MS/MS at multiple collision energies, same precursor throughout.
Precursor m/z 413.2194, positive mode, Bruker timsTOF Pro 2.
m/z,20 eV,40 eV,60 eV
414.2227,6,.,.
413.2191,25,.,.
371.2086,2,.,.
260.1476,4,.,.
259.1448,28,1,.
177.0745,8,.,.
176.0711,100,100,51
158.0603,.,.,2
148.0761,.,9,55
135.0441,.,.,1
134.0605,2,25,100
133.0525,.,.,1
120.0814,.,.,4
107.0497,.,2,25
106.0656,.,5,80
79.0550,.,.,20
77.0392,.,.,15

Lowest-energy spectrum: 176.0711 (C10H10NO2+) on top. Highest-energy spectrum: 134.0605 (C8H8NO+) on top.
{"adduct": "[M+H]+", "fragments": "259.1448 C15H19N2O2+, 176.0711 C10H10NO2+, 148.0761 C9H10NO+, 134.0605 C8H8NO+, 106.0656 C7H8N+, 77.0392 C6H5+", "formula": "C22H28N4O4", "smiles": "CC(=O)Nc1cccc(C(=O)N2CCCCC2c2nnc(C3CCOCC3)o2)c1C"}
